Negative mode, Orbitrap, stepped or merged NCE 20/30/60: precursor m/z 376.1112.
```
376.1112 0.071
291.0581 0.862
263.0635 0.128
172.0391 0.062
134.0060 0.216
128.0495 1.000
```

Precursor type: [M-H]-. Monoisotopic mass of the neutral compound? 377.1198. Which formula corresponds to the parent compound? C21H19N3O2S. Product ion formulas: 291.0581 C17H11N2OS-; 263.0635 C16H11N2S-; 134.0060 C7H4NS-. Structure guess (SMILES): c1ccnc2sc(C(=O)c3cn(CC(=O)NC(C)C)c4ccccc34)cc12.
